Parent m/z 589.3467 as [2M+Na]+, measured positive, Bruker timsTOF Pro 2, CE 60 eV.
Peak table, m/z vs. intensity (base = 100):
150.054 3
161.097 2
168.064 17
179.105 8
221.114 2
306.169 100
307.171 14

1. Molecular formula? C15H25NO4
2. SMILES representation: CCC1CCC(C(=O)N2CCOCC2CC(=O)O)CC1
